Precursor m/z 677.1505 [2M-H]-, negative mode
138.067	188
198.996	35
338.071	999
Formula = C15H15ClFN3O3
Fragments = 138.067 C6H8N3O-
Smiles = c1cc(Cl)c(F)cc1C(CC(=O)O)NC(=O)c1cc(C)nn1C
Instrument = Bruker timsTOF Pro 2
Collision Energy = 40 eV
Ccs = 245.2
